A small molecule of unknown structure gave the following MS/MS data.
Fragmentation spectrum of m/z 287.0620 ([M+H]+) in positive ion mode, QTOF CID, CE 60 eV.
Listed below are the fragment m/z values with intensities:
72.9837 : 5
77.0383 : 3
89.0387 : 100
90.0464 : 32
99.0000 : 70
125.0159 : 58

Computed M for [M+H]+: 287.0620 - 1.0073 = 286.0547
Taking C12H15ClN2O2S from the 49 candidates at 10 ppm (+1.6 ppm error, RDBE 6).
With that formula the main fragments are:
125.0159 C7H6Cl+, loss of C5H10N2O2S; chlorobenzyl
90.0464 C7H6+, loss of C5H10ClN2O2S
89.0387 C7H5+, loss of C5H11ClN2O2S
Which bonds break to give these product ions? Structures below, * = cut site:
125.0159 *c1ccc(C)cc1Cl
90.0464 *c1ccc(C)cc1*
89.0387 *c1ccc(C)cc1*
The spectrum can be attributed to 2-chloro-N-(1-cyanobutan-2-yl)-4-methylbenzene-1-sulfonamide, C12H15ClN2O2S, CCC(CC#N)NS(=O)(=O)c1ccc(C)cc1Cl.
